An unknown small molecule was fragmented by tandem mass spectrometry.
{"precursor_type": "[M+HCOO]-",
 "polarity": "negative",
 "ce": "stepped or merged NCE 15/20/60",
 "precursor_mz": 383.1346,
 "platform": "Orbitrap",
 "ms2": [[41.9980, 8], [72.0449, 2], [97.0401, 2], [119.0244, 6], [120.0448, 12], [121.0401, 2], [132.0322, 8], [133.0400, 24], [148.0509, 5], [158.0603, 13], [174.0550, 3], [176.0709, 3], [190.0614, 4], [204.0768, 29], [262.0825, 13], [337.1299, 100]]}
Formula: C18H18N4O3
Name: 2-[5-(5-ETHYL-1,3,4-OXADIAZOL-2-YL)-2-OXO-1,2-DIHYDROPYRIDIN-1-YL]-N-(4-METHYLPHENYL)ACETAMIDE
Smiles: CCc1nnc(-c2ccc(=O)n(CC(=O)Nc3ccc(C)cc3)c2)o1
